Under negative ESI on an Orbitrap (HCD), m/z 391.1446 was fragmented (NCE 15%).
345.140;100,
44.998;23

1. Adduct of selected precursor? [M+HCOO]-
2. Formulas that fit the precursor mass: C17H22N4O2S (+0.1 ppm), C9H24ClFN8OS (-0.7 ppm), C12H25F2N2O5P (-1.5 ppm), C9H26N6O4S2 (+2.0 ppm), C12H22F4N4OS (+3.9 ppm); 34 CHNOPSFCl formulas within 5 ppm
3. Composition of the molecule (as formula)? C17H22N4O2S
